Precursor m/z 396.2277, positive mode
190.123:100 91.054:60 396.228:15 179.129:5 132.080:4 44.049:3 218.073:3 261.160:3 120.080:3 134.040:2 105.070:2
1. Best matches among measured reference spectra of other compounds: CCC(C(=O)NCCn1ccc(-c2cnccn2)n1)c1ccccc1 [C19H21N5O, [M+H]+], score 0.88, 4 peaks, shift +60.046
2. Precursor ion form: [M+H]+
3. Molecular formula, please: C23H29N3O3
4. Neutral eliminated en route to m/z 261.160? C8H9NO
5. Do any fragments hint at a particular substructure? 91.054 = benzyl/tropylium
6. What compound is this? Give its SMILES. N(Cc1ccccc1)C(=O)C(C)NC(=O)C(c1ccccc1)N1CCC(O)CC1
7. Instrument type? Orbitrap ID-X
8. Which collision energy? stepped or merged NCE 20/30/60
